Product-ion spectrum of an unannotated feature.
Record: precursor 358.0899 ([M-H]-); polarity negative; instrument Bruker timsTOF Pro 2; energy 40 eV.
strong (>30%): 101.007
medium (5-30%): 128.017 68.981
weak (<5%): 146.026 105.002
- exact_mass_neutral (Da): 359.0973
- What's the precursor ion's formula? C14H20N3O4S2-
- Give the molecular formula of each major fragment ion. 128.017 C5H6NOS-, 68.981 C3HS-
- Deduce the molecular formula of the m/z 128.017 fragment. C5H6NOS-
- Precursor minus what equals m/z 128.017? C9H14N2O3S
- Formula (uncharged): C14H21N3O4S2
- Rings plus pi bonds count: 6
- Annotated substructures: amide; methoxy; sulfonamide; piperidine; thiazole
- Annotation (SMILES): COCc1ncsc1C(=O)NC1CCN(S(=O)(=O)C2CC2)CC1
- Annotated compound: N-[1-(cyclopropanesulfonyl)piperidin-4-yl]-4-(methoxymethyl)-1,3-thiazole-5-carboxamide
